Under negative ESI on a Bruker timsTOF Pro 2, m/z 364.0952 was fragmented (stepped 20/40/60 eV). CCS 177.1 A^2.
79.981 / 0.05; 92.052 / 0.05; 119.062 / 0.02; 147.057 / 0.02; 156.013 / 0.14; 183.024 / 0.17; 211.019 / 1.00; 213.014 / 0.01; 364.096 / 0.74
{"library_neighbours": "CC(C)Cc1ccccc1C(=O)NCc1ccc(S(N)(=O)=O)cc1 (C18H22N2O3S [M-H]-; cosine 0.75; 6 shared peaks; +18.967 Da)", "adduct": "[M-H]-", "neutral_mass": "365.1021", "candidate_formulas": "C14H18F3N3O3S (+1.0 ppm), C11H20ClN7O3S (-3.3 ppm), C10H21ClFN3O8 (+6.5 ppm), C13H24N3O3PS2 (+7.7 ppm); 112 CHNOPSFCl formulas within 10 ppm", "formula": "C14H18F3N3O3S", "smiles": "NS(=O)(=O)c1cccc(CNC(=O)N2CCC(C(F)(F)F)CC2)c1"}
